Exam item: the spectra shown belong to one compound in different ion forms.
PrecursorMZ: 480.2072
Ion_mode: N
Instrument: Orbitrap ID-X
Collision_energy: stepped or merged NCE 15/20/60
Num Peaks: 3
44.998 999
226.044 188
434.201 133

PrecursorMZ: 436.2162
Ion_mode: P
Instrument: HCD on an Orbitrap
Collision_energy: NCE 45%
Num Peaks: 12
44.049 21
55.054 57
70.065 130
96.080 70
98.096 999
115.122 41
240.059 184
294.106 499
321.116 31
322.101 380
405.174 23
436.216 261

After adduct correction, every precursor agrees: 435.2090 from 480.2072 as [M+HCOO]-; 435.2089 from 436.2162 as [M+H]+.
Question: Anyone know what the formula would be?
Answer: C24H29N5OS
Question: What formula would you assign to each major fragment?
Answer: from the [M+HCOO]- precursor, 434.201 C24H28N5OS-; 226.044 C12H8N3S-
Question: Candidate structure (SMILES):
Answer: CN1CCC(NC(=O)C2CCN(c3nc4ccc(-c5ccccc5)nc4s3)CC2)CC1
Question: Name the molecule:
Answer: N-(1-METHYLPIPERIDIN-4-YL)-1-{5-PHENYL-[1,3]THIAZOLO[5,4-B]PYRIDIN-2-YL}PIPERIDINE-4-CARBOXAMIDE
